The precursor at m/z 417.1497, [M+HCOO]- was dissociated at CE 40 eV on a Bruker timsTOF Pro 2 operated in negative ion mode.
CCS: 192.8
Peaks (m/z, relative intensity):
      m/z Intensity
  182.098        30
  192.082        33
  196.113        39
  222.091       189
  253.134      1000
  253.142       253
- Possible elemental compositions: C20H24N2O3S (+2.0 ppm), C21H17FN6 (+4.4 ppm), C12H23ClF2N6O3 (+7.2 ppm); 95 CHNOPSFCl formulas within 10 ppm
- Composition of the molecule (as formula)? C20H24N2O3S
- What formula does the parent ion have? C21H25N2O5S-
- Assign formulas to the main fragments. 253.134 C16H17N2O-; 222.091 C15H12NO-; 196.113 C14H14N-
- Functional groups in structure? amide, sulfone, aniline nitrogen, benzene ring
- 2D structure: CN(C(=O)CNc1ccccc1Cc1ccccc1)C1CCS(=O)(=O)C1
